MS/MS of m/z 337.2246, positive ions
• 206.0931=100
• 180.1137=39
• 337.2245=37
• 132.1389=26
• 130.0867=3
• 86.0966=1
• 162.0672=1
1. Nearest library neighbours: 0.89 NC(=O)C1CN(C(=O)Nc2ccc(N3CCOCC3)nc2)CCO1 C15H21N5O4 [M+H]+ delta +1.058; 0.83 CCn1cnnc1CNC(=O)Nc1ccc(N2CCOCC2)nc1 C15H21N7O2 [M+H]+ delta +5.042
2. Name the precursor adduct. [M+H]+
3. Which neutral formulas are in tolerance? C15H33N2O4P (-1.4 ppm), C17H28N4O3 (+3.5 ppm), C16H32O7 (+7.5 ppm), C17H31ClF2N2 (+8.7 ppm); 18 CHNOPSFCl formulas within 10 ppm
4. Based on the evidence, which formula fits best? C17H28N4O3
5. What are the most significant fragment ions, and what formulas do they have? 206.0931 C10H12N3O2+; 180.1137 C9H14N3O+; 132.1389 C7H18NO+
6. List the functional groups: urea, pyridine, morpholine
7. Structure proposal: CCOCC(NC(=O)Nc1cccnc1N1CCOCC1)C(C)C
8. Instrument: Bruker timsTOF Pro 2
9. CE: 20 eV
10. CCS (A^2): 181.3
